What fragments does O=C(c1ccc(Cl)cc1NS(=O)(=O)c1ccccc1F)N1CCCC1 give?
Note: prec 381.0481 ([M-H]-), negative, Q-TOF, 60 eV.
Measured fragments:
75.0232 : 91; 82.9601 : 43; 95.0303 : 999; 111.0257 : 406; 126.0113 : 221; 133.0443 : 45; 154.0071 : 90; 158.9942 : 49; 164.0507 : 319; 187.0877 : 79; 187.0909 : 73; 199.0170 : 37; 199.0206 : 80; 199.0239 : 89; 200.0276 : 61; 223.0624 : 139; 223.0668 : 96; 228.0098 : 40; 246.0131 : 66; 263.9904 : 56
Ion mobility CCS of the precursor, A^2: 182.9
